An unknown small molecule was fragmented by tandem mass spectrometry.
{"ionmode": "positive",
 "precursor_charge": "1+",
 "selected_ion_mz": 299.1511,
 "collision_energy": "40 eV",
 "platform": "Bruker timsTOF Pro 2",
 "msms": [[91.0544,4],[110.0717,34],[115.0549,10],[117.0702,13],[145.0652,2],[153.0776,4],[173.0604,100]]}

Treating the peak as [M+H]+ leaves a neutral of 299.1511 - 1.0073 = 298.1438 Da.
formula_candidates=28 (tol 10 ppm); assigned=C16H18N4O2; error=+2.8 ppm; rdbe=10
Interpreting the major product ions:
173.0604 C11H9O2+, loss of C5H10N4
153.0776 C6H9N4O+, loss of C10H10O
117.0702 C9H9+, loss of C7H10N4O2
115.0549 C9H7+, loss of C7H12N4O2
110.0717 C5H8N3+, loss of C11H11NO2
Proposed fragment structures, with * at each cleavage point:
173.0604 *C(=O)c1oc2c(C)cccc2c1C
153.0776 *C(=O)NCCc1n[nH]c(C)n1
110.0717 *CCc1n[nH]c(C)n1
Identified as Cc1nc(CCNC(=O)c2oc3c(C)cccc3c2C)n[nH]1 (molecular formula C16H18N4O2).
Similar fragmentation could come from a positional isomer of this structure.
